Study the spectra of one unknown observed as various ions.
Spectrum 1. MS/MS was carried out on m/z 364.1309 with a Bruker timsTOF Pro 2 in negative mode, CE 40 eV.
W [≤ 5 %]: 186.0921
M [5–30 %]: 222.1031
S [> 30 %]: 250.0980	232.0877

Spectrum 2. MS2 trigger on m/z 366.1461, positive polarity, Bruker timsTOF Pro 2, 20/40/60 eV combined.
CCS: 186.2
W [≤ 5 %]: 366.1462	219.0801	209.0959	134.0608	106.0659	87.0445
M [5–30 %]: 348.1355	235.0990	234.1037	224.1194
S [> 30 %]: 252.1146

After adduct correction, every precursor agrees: 365.1382 from 364.1309 as [M-H]-, 365.1388 from 366.1461 as [M+H]+.
{"formula": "C20H19N3O4", "fragments": "from the [M+H]+ precursor, 348.1355 C20H18N3O3+, 252.1146 C15H14N3O+, 234.1037 C15H12N3+, 224.1194 C14H14N3+, 87.0445 C4H7O2+", "smiles": "Cc1ccc(-c2nc3ccccc3nc2O)c(NC(=O)CCCC(=O)O)c1"}
